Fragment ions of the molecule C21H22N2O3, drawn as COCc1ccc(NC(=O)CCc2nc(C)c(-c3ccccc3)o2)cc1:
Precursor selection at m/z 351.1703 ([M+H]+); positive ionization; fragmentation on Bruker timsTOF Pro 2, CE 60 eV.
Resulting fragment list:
77.0390;8 (C6H5+)
89.0389;2 (C7H5+)
103.0546;100 (C8H7+)
115.0549;5
117.0706;6
172.0762;2 (C11H10NO+)
Collision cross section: 197.0
